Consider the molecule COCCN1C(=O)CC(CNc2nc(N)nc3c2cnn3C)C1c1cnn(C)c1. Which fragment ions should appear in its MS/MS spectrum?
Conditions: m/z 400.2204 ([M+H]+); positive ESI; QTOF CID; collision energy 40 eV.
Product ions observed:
224.141   8 <C11H18N3O2+>; 204.114   16 <C11H14N3O+>; 192.113   8 <C10H14N3O+>; 177.089   100 <C7H9N6+>; 154.087   19 <C8H12NO2+>; 149.071   6 <C8H9N2O+>
148.062   6 <C6H6N5+>; 142.087   5 <C7H12NO2+>; 133.076   7 <C8H9N2+>; 121.077   10 <C7H9N2+>; 95.060   6 <C5H7N2+>
Ion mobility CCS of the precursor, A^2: 196.4
